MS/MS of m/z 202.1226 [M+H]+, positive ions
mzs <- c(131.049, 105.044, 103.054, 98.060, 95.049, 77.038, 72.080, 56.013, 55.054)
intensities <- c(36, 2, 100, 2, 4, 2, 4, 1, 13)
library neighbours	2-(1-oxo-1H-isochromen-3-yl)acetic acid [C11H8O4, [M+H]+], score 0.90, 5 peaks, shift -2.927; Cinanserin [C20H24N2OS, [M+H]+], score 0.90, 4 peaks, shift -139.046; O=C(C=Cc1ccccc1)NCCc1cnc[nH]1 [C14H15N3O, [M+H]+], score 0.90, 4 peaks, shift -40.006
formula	C13H15NO
fragments	131.049 C9H7O+; 103.054 C8H7+; 95.049 C6H7O+; 72.080 C4H10N+; 55.054 C4H7+
neutral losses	C4H9N (pyrrolidine) to 131.049
class	Phenylpropanoids and polyketides > Cinnamic acids and derivatives
np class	Alkaloids; Lysine alkaloids
smiles	O=C(C=Cc1ccccc1)N1CCCC1
name	1-Cinnamoylpyrrolidine
reported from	Piper nigrum, Piper wightii and 13 more
instrument	Orbitrap ID-X
collision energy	NCE 60
